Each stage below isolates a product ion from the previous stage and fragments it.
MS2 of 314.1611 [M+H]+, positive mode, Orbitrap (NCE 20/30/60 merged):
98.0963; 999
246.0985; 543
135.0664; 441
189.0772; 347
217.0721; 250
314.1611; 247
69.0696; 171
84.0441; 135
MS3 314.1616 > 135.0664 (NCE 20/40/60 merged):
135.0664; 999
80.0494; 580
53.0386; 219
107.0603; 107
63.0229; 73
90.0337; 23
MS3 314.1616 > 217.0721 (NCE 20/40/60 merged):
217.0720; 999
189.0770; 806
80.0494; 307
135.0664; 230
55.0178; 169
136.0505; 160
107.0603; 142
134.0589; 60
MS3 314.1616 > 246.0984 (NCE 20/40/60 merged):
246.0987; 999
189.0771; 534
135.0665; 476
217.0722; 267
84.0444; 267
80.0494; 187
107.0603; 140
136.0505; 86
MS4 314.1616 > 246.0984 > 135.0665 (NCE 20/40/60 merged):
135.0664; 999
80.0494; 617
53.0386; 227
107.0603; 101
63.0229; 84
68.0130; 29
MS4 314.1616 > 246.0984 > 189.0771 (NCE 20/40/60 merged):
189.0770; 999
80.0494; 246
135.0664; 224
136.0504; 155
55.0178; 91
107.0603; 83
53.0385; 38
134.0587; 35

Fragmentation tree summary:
C16H20N5O2+ -(C10H13NO2)-> C6H7N4+
C16H20N5O2+ -(C6H11N)-> C10H9N4O2+
C16H20N5O2+ -(C5H8)-> C11H12N5O2+ -(C5H5NO2)-> C6H7N4+
C16H20N5O2+ -(C5H8)-> C11H12N5O2+ -(C2H3NO)-> C9H9N4O+
Determine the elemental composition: C16H19N5O2. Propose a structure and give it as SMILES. C1CCC(N2CC(C(=O)Nc3ccc4n[nH]nc4c3)CC2=O)C1.
